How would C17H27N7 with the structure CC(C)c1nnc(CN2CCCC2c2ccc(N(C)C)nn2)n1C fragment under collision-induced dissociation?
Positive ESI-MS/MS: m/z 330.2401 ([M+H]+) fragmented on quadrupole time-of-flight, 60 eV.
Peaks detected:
abundant [over 30%]: 131.061 [C8H7N2+] / 133.078 [C8H9N2+] / 174.103 [C10H12N3+] / 176.119 [C10H14N3+] | less abundant [5 to 30%]: 93.058 / 106.066 / 108.081 / 124.087 [C6H10N3+] / 134.083 [C8H10N2+] / 148.088 [C8H10N3+] / 160.088 [C9H10N3+] / 161.095 [C9H11N3+] / 163.110 [C9H13N3+]
CCS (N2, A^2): 184.5
